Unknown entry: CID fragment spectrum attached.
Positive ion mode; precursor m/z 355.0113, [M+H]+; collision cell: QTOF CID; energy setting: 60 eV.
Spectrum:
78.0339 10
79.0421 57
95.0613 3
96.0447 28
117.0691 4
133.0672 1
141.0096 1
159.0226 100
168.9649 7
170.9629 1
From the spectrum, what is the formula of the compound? C14H15BrN2O2S
Translate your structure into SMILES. CC(C)(NS(=O)(=O)c1cccnc1)c1ccc(Br)cc1
